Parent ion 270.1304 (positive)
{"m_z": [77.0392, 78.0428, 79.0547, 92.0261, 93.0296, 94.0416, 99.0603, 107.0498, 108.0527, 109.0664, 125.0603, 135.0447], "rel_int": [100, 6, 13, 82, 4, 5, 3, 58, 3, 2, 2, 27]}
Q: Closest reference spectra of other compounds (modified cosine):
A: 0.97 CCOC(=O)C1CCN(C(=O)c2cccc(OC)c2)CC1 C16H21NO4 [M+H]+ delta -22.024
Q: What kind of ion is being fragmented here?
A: [M+H]+
Q: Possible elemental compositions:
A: C9H23N3O2S2 (-0.2 ppm), C7H17F2N7S (-1.1 ppm), C14H17F2NO2 (+1.4 ppm), C11H18F3NO3 (-2.8 ppm), C9H18ClF2N5 (+4.6 ppm); 17 CHNOPSFCl formulas within 10 ppm
Q: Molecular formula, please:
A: C14H17F2NO2
Q: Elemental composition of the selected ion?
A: C14H18F2NO2+
Q: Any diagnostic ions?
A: 135.0447 = methylenedioxybenzyl or methoxybenzoyl
Q: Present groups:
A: amide, methoxy, benzene ring
Q: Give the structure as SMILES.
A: COc1cccc(C(=O)NCC2CCCC2(F)F)c1
Q: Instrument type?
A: Bruker timsTOF Pro 2
Q: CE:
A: 60 eV
Q: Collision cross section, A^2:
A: 159.1
